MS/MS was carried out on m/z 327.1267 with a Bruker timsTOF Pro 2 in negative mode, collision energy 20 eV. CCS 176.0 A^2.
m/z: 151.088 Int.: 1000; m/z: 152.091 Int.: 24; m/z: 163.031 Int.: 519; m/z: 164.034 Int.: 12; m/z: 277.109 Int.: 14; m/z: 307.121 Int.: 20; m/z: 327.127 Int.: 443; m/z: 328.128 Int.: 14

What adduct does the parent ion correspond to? [M-H]-
Give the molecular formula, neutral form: C17H17FN4O2
Ion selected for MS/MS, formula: C17H16FN4O2-
Main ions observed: 163.031 C8H4FN2O-; 151.088 C8H11N2O-
Title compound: 3-cyano-4-fluoro-N-{[(2R,3S)-2-(1H-pyrazol-4-yl)oxan-3-yl]methyl}benzamide
Deduced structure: c1c(C(=O)NCC2CCCOC2c2cn[nH]c2)ccc(F)c1C#N
